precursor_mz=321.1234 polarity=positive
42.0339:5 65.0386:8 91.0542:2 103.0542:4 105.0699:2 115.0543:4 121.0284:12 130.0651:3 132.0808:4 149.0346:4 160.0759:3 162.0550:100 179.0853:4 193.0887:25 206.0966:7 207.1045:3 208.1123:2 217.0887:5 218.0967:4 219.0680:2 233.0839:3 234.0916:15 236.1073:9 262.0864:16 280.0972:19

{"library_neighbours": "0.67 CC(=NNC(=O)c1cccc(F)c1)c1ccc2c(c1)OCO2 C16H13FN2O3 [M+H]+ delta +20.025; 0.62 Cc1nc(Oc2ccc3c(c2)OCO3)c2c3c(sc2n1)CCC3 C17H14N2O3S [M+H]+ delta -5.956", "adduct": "[M+H]+", "formula": "C19H16N2O3", "smiles": "c1c(C(=O)O)cccc1-n1c(C)nc(=O)c(-c2ccccc2)c1C", "instrument": "Orbitrap ID-X", "collision_energy": "NCE 60%"}
